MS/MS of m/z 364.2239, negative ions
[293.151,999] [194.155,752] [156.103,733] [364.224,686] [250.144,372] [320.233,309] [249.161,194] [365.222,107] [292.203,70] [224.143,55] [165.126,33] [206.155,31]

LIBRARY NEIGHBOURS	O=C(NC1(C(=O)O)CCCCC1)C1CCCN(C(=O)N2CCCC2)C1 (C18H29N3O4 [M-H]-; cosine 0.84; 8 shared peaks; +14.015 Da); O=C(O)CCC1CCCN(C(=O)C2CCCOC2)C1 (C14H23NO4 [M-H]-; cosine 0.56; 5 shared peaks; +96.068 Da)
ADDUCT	[M-H]-
CANDIDATE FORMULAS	C19H31N3O4 (-0.8 ppm), C20H27N7 (-4.4 ppm), C22H30F3N (-5.1 ppm), C19H32ClN5 (-9.4 ppm), C16H35N3O4S (-10.0 ppm); 26 CHNOPSFCl formulas within 10 ppm
FORMULA	C19H31N3O4
FRAGMENTS	293.151 C15H21N2O4-, 194.155 C12H20NO-, 156.103 C8H14NO2-
RDBE	6
SMILES	O=C(N1CCCC1)N1CCCC(C(=O)N2CCCC(CCC(=O)O)C2)C1
INSTRUMENT	Bruker timsTOF Pro 2
COLLISION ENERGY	40 eV
CCS	197.7
